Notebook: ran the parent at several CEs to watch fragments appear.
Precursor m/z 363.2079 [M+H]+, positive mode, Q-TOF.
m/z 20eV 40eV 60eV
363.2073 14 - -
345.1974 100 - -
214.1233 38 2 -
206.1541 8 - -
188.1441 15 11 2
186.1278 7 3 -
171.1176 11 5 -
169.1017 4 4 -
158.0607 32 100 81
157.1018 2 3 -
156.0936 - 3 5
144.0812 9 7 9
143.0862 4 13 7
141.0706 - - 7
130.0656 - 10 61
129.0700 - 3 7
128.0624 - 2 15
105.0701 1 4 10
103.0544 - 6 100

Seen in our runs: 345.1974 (C23H25N2O+) tops the low-energy scan, 103.0544 (C8H7+) tops the high-energy scan.
fragments: 345.1974 C23H25N2O+, 214.1233 C14H16NO+, 188.1441 C13H18N+, 171.1176 C13H15+, 158.0607 C10H8NO+, 143.0862 C11H11+, 130.0656 C9H8N+, 128.0624 C10H8+
formula: C23H26N2O2
smiles: c1c(C)cccc1CC1(O)CCN(C(=O)c2cc3ccc(C)cc3[nH]2)CC1
